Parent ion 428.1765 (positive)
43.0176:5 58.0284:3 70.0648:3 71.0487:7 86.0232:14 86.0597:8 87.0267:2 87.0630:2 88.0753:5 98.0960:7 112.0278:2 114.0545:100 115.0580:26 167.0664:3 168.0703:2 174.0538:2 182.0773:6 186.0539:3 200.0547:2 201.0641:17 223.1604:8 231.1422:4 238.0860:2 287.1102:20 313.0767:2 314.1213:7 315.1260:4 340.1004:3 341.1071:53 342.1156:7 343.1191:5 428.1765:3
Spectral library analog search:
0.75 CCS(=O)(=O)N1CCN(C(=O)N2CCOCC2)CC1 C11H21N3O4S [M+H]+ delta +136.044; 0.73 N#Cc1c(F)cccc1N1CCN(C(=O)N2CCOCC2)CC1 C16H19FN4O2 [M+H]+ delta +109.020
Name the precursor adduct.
[M]+
Assigned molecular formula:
C21H22F2N6O2
Label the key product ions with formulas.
287.1102 C15H13F2N4+; 201.0641 C9H7N5O+; 114.0545 C5H8NO2+
Which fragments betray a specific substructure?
70.0648 = pyrrolinium (proline/pyrrolidine immonium)
What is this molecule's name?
Larotrectinib
Structure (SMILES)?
O=C(Nc1cnn2ccc(N3CCCC3c3cc(F)ccc3F)nc12)N1CCC(O)C1
Which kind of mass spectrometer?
Orbitrap ID-X
CE:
NCE 30
